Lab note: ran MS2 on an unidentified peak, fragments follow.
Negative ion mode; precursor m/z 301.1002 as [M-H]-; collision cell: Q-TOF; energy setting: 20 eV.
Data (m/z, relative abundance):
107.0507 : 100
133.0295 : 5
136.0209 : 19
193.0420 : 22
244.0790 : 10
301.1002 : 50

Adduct [M-H]- -> M = 301.1002 + 1.0073 = 302.1075 Da
Accurate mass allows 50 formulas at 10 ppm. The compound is C16H15FN2O3 (+2.7 ppm, 10 rings plus double bonds).
Main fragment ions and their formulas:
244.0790 C14H11FNO2-, loss of C2H3NO
193.0420 C9H6FN2O2-, loss of C7H8O
136.0209 C7H3FNO-, loss of C9H11NO2
133.0295 C8H5O2-, loss of C8H9FN2O
107.0507 C7H7O-, loss of C9H7FN2O2
Explained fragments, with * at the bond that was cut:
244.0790 *c1cc(NC(=O)Cc2cccc(O)c2)ccc1F
193.0420 *C(=O)Nc1ccc(F)c(C(=O)NC)c1
133.0295 *C(=O)Cc1cccc(O)c1
107.0507 *Cc1cccc(O)c1
The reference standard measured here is 2-fluoro-5-[2-(3-hydroxyphenyl)acetamido]-N-methylbenzamide, C16H15FN2O3, CNC(=O)c1cc(NC(=O)Cc2cccc(O)c2)ccc1F.
